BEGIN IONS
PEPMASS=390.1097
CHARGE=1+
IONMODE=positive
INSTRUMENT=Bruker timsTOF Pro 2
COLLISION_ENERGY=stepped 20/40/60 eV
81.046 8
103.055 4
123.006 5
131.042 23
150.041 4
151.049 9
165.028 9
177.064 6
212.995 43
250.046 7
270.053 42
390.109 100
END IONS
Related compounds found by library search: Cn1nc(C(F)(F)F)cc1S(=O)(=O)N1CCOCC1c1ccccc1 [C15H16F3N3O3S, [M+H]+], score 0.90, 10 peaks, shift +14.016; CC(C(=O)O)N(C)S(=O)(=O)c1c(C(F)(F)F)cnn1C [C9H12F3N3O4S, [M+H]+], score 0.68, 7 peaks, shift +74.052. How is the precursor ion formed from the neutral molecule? [M+H]+. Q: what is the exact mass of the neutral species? 389.1021. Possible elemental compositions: C16H18F3N3O3S (+0.8 ppm), C16H16ClF4N5 (-1.6 ppm), C11H13F6N7O2 (-2.7 ppm), C22H16FN3OS (+6.7 ppm), C21H18F3NOS (-9.5 ppm); 153 CHNOPSFCl formulas within 10 ppm. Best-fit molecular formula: C16H18F3N3O3S. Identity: 2-methyl-4-{[1-methyl-3-(trifluoromethyl)-1H-pyrazol-5-yl]sulfonyl}-5-phenylmorpholine. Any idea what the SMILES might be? CC1CN(S(=O)(=O)c2cc(C(F)(F)F)nn2C)C(c2ccccc2)CO1.
